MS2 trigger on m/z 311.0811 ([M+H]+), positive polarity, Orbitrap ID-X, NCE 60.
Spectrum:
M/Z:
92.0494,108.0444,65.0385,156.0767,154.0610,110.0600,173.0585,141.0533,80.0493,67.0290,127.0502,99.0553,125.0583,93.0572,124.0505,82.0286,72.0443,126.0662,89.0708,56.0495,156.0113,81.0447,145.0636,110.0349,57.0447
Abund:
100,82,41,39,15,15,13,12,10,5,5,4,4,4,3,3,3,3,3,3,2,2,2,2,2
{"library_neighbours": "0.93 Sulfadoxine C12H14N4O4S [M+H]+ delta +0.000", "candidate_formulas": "C12H14N4O4S (+0.8 ppm), C20H10N2O2 (-1.3 ppm), C9H12F2N4O6 (+4.3 ppm), C6H17Cl2FN6O3 (+4.8 ppm), C17H11FN2O3 (-5.0 ppm); 34 CHNOPSFCl formulas within 5 ppm", "formula": "C12H14N4O4S", "fragments": "156.0767 C6H10N3O2+, 154.0610 C6H8N3O2+, 141.0533 C5H7N3O2+, 127.0502 C5H7N2O2+, 92.0494 C6H6N+", "class": "Benzenoids > Benzene and substituted derivatives > Benzenesulfonamides", "smiles": "COc1cc(NS(=O)(=O)c2ccc(N)cc2)nc(OC)n1", "name": "sulfadimethoxine"}
